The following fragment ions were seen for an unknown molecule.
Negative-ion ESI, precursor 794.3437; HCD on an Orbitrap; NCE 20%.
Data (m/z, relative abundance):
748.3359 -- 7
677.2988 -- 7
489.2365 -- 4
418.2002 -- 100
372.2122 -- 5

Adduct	[M+HCOO]-
Formula	C39H51N5O8S
Smiles	N(CCC(=O)N1Cc2ccccc2C#Cc2ccccc21)C(=O)CCOCCOCCOCCOCCNC(=O)CCCCC1SCC2NC(=O)NC21
Name	DBCO-PEG4-Biotin
